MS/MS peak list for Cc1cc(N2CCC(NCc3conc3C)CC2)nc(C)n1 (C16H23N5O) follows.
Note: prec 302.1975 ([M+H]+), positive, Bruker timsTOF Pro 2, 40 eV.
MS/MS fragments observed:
Peak m/z | 136.088 | 190.135 | 162.103 | 150.103 | 107.061 | 219.161 | 205.146 | 109.076 | 302.197 | 177.114 | 108.068 | 124.087 | 96.045 | 178.134 | 149.095 | 207.161 | 148.088 | 68.050 | 176.119
INTENSITY | 100 | 25 | 21 | 16 | 13 | 12 | 10 | 10 | 8 | 6 | 6 | 5 | 5 | 5 | 5 | 4 | 4 | 4 | 2
ann | C7H10N3+ | C11H16N3+ | C9H12N3+ | C8H12N3+ | C6H7N2+ | C12H19N4+ | C11H17N4+ | C6H9N2+ | C16H24N5O+ | C9H13N4+ | C6H8N2+ | C6H10N3+ | C5H6NO+ | C10H16N3+ | - | C11H19N4+ | C8H10N3+ | C4H6N+ | C10H14N3+
Collision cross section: 173.2
